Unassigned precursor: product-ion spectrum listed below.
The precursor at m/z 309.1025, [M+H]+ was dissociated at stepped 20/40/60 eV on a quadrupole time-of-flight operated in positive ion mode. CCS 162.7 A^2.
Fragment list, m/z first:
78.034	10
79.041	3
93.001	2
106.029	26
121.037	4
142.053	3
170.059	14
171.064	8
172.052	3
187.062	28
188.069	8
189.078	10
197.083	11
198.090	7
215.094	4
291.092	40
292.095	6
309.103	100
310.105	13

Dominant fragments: 291.092 C13H15N4O2S+; 197.083 C11H9N4+; 187.062 C9H7N4O+; 106.029 C6H4NO+; 78.034 C5H4N+
Which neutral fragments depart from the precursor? H2O (water) to 291.092
Neutral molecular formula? C13H16N4O3S
What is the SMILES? n1cccc(C(=O)Nc2ccn(CCS(=O)(=O)CC)n2)c1
Proposed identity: N-{1-[2-(ethanesulfonyl)ethyl]-1H-pyrazol-3-yl}pyridine-3-carboxamide
